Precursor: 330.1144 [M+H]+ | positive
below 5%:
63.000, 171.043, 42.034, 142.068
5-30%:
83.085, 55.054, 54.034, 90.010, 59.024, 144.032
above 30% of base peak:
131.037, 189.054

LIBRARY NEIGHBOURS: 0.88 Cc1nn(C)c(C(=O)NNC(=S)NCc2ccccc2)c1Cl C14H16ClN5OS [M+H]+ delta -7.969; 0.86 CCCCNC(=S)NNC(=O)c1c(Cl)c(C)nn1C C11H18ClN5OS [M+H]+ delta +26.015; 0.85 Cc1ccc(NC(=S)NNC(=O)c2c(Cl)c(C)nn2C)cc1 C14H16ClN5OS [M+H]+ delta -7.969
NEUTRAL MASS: 329.1077
CANDIDATE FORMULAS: C11H16FN7O2S (+0.3 ppm), C12H22Cl2FN3O2 (-0.6 ppm), C13H20ClN5OS (-1.8 ppm); 30 CHNOPSFCl formulas within 5 ppm
FORMULA: C13H20ClN5OS
SMILES: O=C(NNC(=S)NC1CCCCC1)c1c(Cl)c(C)nn1C
INSTRUMENT: Orbitrap ID-X, MSn scans merged into one pseudo-MS2
COLLISION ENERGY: stepped or merged NCE 15/20/40/60
